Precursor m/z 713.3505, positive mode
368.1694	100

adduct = [2M+Na]+
formula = C17H23N5O3
precursor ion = C34H46N10NaO6+
fragments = 368.1694 C17H23N5NaO3+
instrument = Bruker timsTOF Pro 2
collision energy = 60 eV
ccs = 260.5
